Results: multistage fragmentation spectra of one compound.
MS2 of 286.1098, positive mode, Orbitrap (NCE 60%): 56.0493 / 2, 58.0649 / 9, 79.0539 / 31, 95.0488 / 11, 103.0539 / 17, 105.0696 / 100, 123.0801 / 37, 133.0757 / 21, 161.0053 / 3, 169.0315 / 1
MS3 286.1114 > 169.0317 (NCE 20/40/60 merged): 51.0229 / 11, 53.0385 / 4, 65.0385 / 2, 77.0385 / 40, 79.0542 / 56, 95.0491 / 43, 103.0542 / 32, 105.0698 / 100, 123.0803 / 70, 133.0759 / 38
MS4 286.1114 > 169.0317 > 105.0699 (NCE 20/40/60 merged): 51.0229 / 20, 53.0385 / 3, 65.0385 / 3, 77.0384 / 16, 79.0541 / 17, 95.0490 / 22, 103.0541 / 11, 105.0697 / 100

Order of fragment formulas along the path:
C13H20NO4S+ -(C5H11NO2)-> C8H9O2S+ -(O2S)-> C8H9+
1. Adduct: [M+H]+
2. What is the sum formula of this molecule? C13H19NO4S
3. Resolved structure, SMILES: c1c(S(=O)(=O)N(CC)CCC(=O)O)ccc(C)c1C
